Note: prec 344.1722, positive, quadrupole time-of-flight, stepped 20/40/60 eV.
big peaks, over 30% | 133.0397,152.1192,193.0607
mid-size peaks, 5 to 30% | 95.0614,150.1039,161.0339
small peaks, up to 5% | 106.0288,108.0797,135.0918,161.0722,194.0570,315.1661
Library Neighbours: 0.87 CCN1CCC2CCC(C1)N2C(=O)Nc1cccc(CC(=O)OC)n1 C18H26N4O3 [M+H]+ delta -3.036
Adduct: [M+H]+
Candidate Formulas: C17H21N5O3 (+1.4 ppm), C11H27Cl2N7O (-1.4 ppm), C14H25ClF3N3O (+3.2 ppm), C15H18FN9 (-5.8 ppm); 43 CHNOPSFCl formulas within 10 ppm
Formula: C17H21N5O3
Fragments: 193.0607 C9H9N2O3+, 161.0722 C9H9N2O+, 161.0339 C8H5N2O2+, 152.1192 C8H14N3+, 150.1039 C8H12N3+, 133.0397 C7H5N2O+, 106.0288 C6H4NO+, 95.0614 C5H7N2+
Name: methyl 2-(6-{[4-(1H-imidazol-4-yl)piperidine-1-carbonyl]amino}pyridin-2-yl)acetate
Smiles: COC(=O)Cc1cccc(NC(=O)N2CCC(c3c[nH]cn3)CC2)n1
